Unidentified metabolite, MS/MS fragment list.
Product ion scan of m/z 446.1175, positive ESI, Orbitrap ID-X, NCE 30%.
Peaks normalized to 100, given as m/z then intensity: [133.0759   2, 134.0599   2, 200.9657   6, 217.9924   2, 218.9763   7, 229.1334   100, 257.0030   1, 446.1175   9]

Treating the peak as [M+H]+ leaves a neutral of 446.1175 - 1.0073 = 445.1102 Da.
Elemental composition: C20H24BrN5O2, -2.5 ppm, RDBE 11.
Consistent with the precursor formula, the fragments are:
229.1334 C14H17N2O+, loss of C6H8BrN3O
200.9657 C6H6BrN2O+, loss of C14H19N3O
Fragment-to-structure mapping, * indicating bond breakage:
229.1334 *N=C(C)c1ccc(NC(=O)C2CCCC2)cc1
200.9657 *C(=O)c1nn(C)c(C)c1Br
Compound: CC(=NNC(=O)c1nn(C)c(C)c1Br)c1ccc(NC(=O)C2CCCC2)cc1; Formula: C20H24BrN5O2
